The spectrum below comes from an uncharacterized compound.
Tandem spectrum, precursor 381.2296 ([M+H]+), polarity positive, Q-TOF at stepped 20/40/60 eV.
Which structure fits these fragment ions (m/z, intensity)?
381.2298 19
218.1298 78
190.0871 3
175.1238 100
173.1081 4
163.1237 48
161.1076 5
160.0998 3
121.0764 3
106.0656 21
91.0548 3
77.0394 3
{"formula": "C22H28N4O2", "smiles": "c1cccc(C2(OC)CN(C(=O)NCc3ccc(C)nc3N3CCCC3)C2)c1", "name": "3-methoxy-N-{[6-methyl-2-(pyrrolidin-1-yl)pyridin-3-yl]methyl}-3-phenylazetidine-1-carboxamide"}
